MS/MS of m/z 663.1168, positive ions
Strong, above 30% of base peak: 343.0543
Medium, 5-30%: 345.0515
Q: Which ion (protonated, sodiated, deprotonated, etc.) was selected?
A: [2M+Na]+
Q: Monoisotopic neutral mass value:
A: 320.0653
Q: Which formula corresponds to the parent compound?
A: C15H16N2O2S2
Q: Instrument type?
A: Bruker timsTOF Pro 2
Q: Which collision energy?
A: stepped 20/40/60 eV
